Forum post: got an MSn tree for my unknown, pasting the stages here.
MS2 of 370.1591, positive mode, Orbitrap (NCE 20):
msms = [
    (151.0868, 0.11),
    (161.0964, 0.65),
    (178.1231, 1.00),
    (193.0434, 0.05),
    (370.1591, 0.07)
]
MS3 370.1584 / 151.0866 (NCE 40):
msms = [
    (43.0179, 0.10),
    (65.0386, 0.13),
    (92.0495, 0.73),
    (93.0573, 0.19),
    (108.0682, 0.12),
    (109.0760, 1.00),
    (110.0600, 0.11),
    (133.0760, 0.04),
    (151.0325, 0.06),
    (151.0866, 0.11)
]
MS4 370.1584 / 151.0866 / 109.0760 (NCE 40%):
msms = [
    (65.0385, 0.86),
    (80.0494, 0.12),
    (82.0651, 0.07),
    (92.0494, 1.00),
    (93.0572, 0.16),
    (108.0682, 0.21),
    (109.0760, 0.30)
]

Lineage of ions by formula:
C20H24N3O2S+, minus C12H13NOS gives C8H11N2O+, minus C2H2O gives C6H9N2+
{"adduct": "[M+H]+", "formula": "C20H23N3O2S", "class": "Benzenoids > Benzene and substituted derivatives > N-phenylthioureas", "name": "Tenovin-1", "smiles": "CC(=O)Nc1ccc(NC(=S)NC(=O)c2ccc(C(C)(C)C)cc2)cc1"}
